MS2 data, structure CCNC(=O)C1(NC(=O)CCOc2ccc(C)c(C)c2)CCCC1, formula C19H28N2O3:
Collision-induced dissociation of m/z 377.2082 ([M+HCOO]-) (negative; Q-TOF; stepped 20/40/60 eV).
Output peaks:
big peaks: m/z 121.0663 [C8H9O-], 209.1300 [C11H17N2O2-]
mid-size peaks: m/z 331.2037 [C19H27N2O3-]
small peaks: m/z 119.0503 [C8H7O-], 181.0985 [C9H13N2O2-]
